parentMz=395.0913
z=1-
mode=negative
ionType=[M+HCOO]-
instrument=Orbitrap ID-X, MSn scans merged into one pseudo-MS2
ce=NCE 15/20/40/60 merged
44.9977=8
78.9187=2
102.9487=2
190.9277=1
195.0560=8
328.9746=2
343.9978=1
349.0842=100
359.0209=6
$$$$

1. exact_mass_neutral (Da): 350.0934
2. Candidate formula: C19H15ClN4O
3. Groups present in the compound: benzene ring; pyridine; pyrazole; aryl chloride
4. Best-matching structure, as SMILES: Nc1n[nH]c2cc(-c3ccc(=O)n(Cc4cccc(Cl)c4)c3)ccc12
